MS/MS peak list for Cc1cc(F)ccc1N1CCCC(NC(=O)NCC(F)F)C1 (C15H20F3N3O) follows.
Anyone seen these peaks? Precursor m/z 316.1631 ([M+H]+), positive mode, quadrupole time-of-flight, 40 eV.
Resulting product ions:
Peak m/z	Rel. Int. [%]
136.0565	14
138.0719	5
149.0642	4
164.0875	17
177.0956	11
190.1030	5
192.1189	100
